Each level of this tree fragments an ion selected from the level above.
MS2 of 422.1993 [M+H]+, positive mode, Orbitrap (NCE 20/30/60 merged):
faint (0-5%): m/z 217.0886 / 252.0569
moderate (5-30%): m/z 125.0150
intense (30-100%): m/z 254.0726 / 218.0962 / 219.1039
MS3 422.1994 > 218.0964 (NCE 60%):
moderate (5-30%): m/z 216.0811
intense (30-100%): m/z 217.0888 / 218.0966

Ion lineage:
C25H29ClN3O+ -(C9H17ClN2O)-> C16H12N+
{"formula": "C25H28ClN3O", "name": "1-({1-[(3-CHLOROPHENYL)METHYL]-1H-INDOL-2-YL}METHYL)-N-CYCLOPROPYLPIPERIDINE-4-CARBOXAMIDE", "smiles": "O=C(NC1CC1)C1CCN(Cc2cc3ccccc3n2Cc2cccc(Cl)c2)CC1"}
